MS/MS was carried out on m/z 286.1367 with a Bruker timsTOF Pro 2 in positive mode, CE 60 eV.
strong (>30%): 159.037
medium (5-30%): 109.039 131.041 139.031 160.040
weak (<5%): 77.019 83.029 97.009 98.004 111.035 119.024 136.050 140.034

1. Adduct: [M+H-CH3OH]+
2. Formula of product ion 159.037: C6H5F2N2O+
3. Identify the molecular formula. C14H21F2N3O3
4. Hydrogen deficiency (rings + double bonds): 5
5. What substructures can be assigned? ester; amide; methoxy; pyrazole
6. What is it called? methyl 3-{[5-(difluoromethyl)-1-methyl-1H-pyrazol-4-yl]formamido}-2,2,3-trimethylbutanoate
7. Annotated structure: COC(=O)C(C)(C)C(C)(C)NC(=O)c1cnn(C)c1C(F)F
